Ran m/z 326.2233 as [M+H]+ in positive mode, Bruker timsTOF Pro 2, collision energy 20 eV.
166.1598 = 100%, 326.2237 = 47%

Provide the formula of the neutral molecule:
C20H27N3O
Suggested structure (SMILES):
Cn1c(CN(CC2CC2)C2CCCCC2)nc2ccccc2c1=O
